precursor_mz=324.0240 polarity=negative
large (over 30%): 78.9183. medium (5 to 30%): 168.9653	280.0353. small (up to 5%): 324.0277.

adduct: [M-H]-
neutral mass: 325.0314
formula: C14H16BrNO3
fragments: 280.0353 C13H15BrNO-; 168.9653 C7H6Br-; 78.9183 Br-
neutral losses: CO2 (carbon dioxide) to 280.0353
diagnostic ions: 78.9183 = bromide
smiles: Cc1ccc(Br)cc1C(=O)N1CCCC(C(=O)O)C1
instrument: Bruker timsTOF Pro 2
collision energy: 40 eV
ccs: 178.2
